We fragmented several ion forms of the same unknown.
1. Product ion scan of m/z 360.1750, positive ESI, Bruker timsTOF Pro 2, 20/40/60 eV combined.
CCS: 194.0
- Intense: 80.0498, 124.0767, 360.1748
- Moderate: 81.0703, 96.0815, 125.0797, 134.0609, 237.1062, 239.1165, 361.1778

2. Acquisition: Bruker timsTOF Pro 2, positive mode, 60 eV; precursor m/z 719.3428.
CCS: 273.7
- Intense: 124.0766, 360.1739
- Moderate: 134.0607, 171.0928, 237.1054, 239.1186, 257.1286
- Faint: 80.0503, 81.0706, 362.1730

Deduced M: 359.1677 from 360.1750 as [M+H]+; 359.1678 from 719.3428 as [2M+H]+.
- Assigned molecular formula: C19H25N3O2S
- Annotated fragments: from the [M+H]+ precursor, 237.1062 C12H17N2OS+; 134.0609 C8H8NO+; 124.0767 C7H10NO+; 81.0703 C6H9+; 80.0498 C5H6N+
- Tentative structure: Cc1c(NC(=O)C2CC3CCC2N3)cccc1C(=O)N1CCSCC1
